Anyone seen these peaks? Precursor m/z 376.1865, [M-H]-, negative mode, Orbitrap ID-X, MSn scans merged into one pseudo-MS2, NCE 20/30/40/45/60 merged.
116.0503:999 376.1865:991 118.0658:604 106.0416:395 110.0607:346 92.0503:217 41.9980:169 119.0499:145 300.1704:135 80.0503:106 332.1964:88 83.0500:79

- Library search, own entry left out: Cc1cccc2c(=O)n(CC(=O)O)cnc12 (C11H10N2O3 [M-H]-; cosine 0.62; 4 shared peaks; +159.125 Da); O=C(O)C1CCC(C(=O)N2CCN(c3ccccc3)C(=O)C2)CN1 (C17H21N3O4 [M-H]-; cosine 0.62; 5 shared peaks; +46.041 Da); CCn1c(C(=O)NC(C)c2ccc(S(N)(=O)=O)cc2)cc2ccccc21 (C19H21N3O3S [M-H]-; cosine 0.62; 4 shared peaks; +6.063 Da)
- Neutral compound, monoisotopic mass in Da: 377.1951
- Formulas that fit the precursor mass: C14H28ClN7O3 (-1.2 ppm), C19H27N3O5 (-3.4 ppm), C15H23N9O3 (+3.7 ppm), C25H25F2N (-4.6 ppm), C15H31N5O2S2 (+4.9 ppm); 31 CHNOPSFCl formulas within 5 ppm
- Formula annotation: C19H27N3O5
- Which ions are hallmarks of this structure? 41.9980 = cyanate
- How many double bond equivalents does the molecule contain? 8
- Functional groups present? carboxylic acid; amide; methoxy; urea; benzene ring; piperidine
- Molecular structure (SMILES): COc1cc(C(=O)O)ccc1CCNC(=O)C1CCN(C(=O)N(C)C)CC1
